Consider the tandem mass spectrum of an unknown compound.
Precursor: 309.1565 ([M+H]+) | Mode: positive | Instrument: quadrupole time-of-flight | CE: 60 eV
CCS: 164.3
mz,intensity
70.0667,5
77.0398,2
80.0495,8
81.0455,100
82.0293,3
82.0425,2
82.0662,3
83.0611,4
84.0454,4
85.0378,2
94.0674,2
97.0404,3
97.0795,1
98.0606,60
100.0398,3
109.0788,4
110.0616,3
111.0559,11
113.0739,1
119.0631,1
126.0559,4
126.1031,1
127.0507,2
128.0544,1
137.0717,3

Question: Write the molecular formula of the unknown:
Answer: C14H20N4O4
Question: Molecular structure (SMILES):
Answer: CCc1noc(COC2CN(C(=O)C3CC(=O)N(C)C3)C2)n1
